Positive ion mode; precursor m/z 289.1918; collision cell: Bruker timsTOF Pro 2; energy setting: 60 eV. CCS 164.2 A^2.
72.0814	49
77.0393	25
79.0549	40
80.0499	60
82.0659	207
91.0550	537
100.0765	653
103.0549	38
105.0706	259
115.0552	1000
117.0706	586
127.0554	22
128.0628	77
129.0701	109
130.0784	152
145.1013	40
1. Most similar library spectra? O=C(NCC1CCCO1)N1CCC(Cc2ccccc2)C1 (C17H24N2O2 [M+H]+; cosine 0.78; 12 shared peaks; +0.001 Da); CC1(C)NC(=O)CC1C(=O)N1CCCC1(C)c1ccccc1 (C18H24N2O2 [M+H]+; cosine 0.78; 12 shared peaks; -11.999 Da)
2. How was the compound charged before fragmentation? [M+H]+
3. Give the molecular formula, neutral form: C17H24N2O2
4. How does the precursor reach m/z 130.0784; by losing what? C7H15N2O2
5. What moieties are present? amide; secondary amine; benzene ring; morpholine
6. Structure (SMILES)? Cc1ccccc1C1(CNC(=O)C2NCCOC2C)CC1
7. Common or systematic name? (2R,3S)-2-methyl-N-{[1-(2-methylphenyl)cyclopropyl]methyl}morpholine-3-carboxamide
